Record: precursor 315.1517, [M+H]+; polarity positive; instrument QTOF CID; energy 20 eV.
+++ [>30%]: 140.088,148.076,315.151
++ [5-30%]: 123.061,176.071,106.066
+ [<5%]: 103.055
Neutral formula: C18H19FN2O2. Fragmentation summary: 176.071 C10H10NO2+; 140.088 C8H11FN+; 123.061 C8H8F+. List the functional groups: amide, benzene ring, aryl fluoride. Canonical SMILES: c1ccc(F)cc1CCNC(=O)Cc1ccc(NC(C)=O)cc1.
